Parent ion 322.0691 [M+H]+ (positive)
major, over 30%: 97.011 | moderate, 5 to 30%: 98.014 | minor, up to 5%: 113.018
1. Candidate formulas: C14H15N3O2S2 (+3.9 ppm), C9H16ClN7S2 (+6.6 ppm), C8H18Cl2FN5OS (+7.8 ppm); 77 CHNOPSFCl formulas within 10 ppm
2. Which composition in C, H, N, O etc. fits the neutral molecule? C14H15N3O2S2
3. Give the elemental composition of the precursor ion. C14H16N3O2S2+
4. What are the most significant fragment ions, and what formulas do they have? 113.018 C4H5N2S+, 97.011 C5H5S+
5. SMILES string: O=C(Cc1csc(NC(=O)C2CC2)n1)NCc1cccs1
6. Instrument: Bruker timsTOF Pro 2
7. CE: 60 eV
